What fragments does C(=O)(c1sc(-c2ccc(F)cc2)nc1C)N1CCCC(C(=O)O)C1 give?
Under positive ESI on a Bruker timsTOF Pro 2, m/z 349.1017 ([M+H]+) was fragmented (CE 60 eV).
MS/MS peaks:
- 139.002   100
- 122.040   51
- 84.081   17
- 192.029   14
- 70.996   8
- 151.000   4
- 220.023   4
- 95.029   3
- 194.045   3
- 73.010   2
- 140.997   2
Ion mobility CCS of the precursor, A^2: 180.8
